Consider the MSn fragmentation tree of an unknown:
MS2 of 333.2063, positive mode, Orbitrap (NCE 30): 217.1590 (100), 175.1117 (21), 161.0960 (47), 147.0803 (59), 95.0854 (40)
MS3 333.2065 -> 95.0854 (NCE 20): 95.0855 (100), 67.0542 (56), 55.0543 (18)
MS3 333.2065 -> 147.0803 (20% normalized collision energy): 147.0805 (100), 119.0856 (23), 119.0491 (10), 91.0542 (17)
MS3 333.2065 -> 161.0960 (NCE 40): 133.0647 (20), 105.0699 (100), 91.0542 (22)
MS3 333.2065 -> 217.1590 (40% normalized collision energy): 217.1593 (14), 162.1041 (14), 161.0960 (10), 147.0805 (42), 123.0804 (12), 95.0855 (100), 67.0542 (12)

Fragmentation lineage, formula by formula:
C20H29O4+ -(C13H18O4)-> C7H11+
C20H29O4+ -(C10H18O3)-> C10H11O+
C20H29O4+ -(C9H16O3)-> C11H13O+
C20H29O4+ -(C5H8O3)-> C15H21O+
Adduct: [M+H]+
Formula: C20H28O4
Smiles: CC(=CCO)C(=O)OC1CCC2=CC(=O)C(=C(C)C)CC2(C)C1C
